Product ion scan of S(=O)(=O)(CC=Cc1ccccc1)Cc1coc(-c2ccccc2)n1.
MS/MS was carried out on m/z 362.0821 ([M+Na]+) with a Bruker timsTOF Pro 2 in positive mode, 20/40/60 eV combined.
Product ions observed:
strong (>30%): 115.0541 117.0701 362.0818
medium (5-30%): 91.0544 181.0503 190.0897 298.1200
weak (<5%): 103.0541 109.1005 114.0914
